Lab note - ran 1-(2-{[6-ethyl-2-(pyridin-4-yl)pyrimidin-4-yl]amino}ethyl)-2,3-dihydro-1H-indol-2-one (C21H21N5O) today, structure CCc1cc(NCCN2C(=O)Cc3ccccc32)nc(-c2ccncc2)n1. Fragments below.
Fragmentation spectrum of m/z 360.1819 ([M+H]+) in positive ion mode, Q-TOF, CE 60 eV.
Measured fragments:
strong (>30%): 91.055 [C7H7+] 105.045 [C6H5N2+] 117.058 [C8H7N+] 132.081 [C9H10N+] 213.115 [C12H13N4+]
medium (5-30%): 79.042 [C5H5N+] 80.050 [C5H6N+] 158.072 [C9H8N3+] 160.077 [C10H10NO+] 170.072 [C10H8N3+] 173.095 184.087 [C11H10N3+] 185.095 186.094 199.100 [C11H11N4+] 201.114 [C11H13N4+] 212.106 225.114 [C13H13N4+] 227.130 [C13H15N4+]
